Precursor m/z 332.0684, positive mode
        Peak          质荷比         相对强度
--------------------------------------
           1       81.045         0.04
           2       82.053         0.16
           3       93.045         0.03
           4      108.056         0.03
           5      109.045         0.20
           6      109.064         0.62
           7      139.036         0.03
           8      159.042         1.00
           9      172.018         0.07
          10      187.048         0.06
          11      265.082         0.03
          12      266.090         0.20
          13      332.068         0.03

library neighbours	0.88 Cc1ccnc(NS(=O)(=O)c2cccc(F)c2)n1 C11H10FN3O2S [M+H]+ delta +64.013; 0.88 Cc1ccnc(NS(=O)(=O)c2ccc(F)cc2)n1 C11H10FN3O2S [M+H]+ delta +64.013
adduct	[M+H]+
formula	C13H12F3N3O2S
fragments	172.018 C5H6N3O2S+, 159.042 C8H6F3+
smiles	Cc1ccnc(NS(=O)(=O)c2ccc(C(F)(F)F)cc2C)n1
instrument	Bruker timsTOF Pro 2
collision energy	40 eV
ccs	171.5
